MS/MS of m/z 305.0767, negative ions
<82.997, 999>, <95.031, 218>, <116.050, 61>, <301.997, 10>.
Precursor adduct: [M-H]-. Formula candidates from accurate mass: C15H15FN2O2S (+0.5 ppm), C14H20ClFO2S (-5.5 ppm), C17H13F3O2 (-9.1 ppm); 64 CHNOPSFCl formulas within 10 ppm. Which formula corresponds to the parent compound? C15H15FN2O2S. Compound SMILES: c1cc(CN(C)C(=O)CNC(=O)c2cccs2)ccc1F. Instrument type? Bruker timsTOF Pro 2. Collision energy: 60 eV. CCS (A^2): 168.1.
